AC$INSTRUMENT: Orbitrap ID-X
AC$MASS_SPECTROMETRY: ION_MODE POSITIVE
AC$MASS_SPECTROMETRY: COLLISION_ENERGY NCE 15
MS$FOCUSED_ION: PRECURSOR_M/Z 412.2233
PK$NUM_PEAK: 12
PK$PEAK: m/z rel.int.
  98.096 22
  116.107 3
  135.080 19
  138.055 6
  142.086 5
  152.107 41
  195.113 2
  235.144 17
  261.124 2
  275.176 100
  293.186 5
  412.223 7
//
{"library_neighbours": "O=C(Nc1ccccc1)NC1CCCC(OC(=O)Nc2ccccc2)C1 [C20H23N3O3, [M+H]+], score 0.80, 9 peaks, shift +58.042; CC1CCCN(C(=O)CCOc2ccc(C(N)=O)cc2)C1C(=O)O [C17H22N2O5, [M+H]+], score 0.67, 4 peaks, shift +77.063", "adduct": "[M+H]+", "neutral_mass": "411.2158", "candidate_formulas": "C23H29N3O4 (+0.5 ppm), C13H27F2N9O4 (+1.5 ppm), C17H35Cl2N5O2 (-1.8 ppm), C16H26F5N7 (-2.3 ppm), C18H38ClN3OS2 (+3.7 ppm); 36 CHNOPSFCl formulas within 5 ppm", "formula": "C23H29N3O4", "fragments": "293.186 C16H25N2O3+, 275.176 C16H23N2O2+, 235.144 C13H19N2O2+, 152.107 C9H14NO+, 142.086 C7H12NO2+, 138.055 C7H8NO2+, 135.080 C9H11O+, 98.096 C6H12N+", "smiles": "COc1ccc(CCNC(=O)NC2CCCC(OC(=O)Nc3ccccc3)C2)cc1"}
